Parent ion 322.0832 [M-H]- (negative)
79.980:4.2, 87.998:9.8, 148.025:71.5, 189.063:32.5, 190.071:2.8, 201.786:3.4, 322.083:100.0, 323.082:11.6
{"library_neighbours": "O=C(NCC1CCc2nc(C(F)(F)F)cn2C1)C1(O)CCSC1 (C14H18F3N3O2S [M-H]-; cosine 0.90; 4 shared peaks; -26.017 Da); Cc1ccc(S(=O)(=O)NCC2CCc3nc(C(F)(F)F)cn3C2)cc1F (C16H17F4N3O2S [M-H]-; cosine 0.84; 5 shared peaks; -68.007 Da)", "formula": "C12H16F3N3O2S", "fragments": "189.063 C8H8F3N2-; 79.980 H2NO2S-", "name": "N-{[2-(trifluoromethyl)-5H,6H,7H,8H-imidazo[1,2-a]pyridin-6-yl]methyl}cyclopropanesulfonamide", "smiles": "O=S(=O)(NCC1CCc2nc(C(F)(F)F)cn2C1)C1CC1", "instrument": "Bruker timsTOF Pro 2", "collision_energy": "20/40/60 eV combined", "ccs": "181.0"}
